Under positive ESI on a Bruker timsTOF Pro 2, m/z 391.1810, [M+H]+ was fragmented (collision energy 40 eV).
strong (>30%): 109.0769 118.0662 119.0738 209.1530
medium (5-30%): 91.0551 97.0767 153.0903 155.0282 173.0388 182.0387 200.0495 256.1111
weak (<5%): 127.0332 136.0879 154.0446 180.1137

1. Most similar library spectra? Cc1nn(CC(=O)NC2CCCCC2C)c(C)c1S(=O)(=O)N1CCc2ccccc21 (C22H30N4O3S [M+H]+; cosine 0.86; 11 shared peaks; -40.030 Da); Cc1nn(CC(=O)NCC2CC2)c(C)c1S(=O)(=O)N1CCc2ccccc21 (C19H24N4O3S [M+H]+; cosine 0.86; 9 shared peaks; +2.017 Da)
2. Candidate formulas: C17H33Cl2FO4 (-0.7 ppm), C12H26N10OS2 (+1.2 ppm), C24H23FN2O2 (-1.6 ppm), C19H26N4O3S (+3.0 ppm), C13H31ClN4O5S (+8.6 ppm); 105 CHNOPSFCl formulas within 10 ppm
3. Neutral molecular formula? C19H26N4O3S
4. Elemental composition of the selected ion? C19H27N4O3S+
5. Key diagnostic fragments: 91.0551 = benzyl/tropylium
6. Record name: N-(butan-2-yl)-2-[4-(2,3-dihydro-1H-indole-1-sulfonyl)-3,5-dimethyl-1H-pyrazol-1-yl]acetamide
7. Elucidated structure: CCC(C)NC(=O)Cn1nc(C)c(S(=O)(=O)N2CCc3ccccc32)c1C
